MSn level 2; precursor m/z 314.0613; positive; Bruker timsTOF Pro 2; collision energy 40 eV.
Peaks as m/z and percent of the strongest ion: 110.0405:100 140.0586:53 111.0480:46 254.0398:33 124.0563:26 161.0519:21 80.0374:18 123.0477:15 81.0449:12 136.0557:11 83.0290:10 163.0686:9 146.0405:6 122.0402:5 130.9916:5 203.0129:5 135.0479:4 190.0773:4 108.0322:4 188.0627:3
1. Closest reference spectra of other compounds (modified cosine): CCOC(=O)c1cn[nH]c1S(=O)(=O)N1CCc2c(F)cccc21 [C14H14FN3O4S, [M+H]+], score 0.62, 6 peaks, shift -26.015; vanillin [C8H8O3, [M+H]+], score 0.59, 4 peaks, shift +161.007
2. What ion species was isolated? [M+H]+
3. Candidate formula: C12H12FN3O4S
4. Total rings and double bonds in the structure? 8
5. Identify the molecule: methyl 2-{4-[(4-fluorophenyl)sulfamoyl]-1H-pyrazol-1-yl}acetate
6. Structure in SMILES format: C(=O)(Cn1cc(S(=O)(=O)Nc2ccc(F)cc2)cn1)OC
